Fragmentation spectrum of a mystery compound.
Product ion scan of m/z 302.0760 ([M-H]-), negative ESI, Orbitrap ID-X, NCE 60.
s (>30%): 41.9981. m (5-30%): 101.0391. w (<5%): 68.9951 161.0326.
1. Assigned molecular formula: C12H12F3N3O3
2. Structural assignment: Cc1cc(C(F)(F)F)nc(C(=O)NCC2(C(=O)O)CC2)n1
